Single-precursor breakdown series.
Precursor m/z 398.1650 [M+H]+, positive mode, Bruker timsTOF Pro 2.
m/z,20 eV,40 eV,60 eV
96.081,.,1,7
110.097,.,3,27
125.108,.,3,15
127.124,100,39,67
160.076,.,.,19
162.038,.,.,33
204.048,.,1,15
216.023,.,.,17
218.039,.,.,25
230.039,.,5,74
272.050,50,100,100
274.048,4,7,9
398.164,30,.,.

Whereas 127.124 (C7H15N2+) is the most intense fragment under gentle conditions, 272.050 (C13H10N3O2S+) prevails under harsh ones.
fragments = 272.050 C13H10N3O2S+, 230.039 C11H8N3OS+, 218.039 C10H8N3OS+, 216.023 C10H6N3OS+, 127.124 C7H15N2+, 125.108 C7H13N2+, 110.097 C7H12N+
formula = C20H23N5O2S
smiles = O=C1CCc2cc(-c3csc(NC(=O)N4CCC5CNCC5C4)n3)ccc2N1
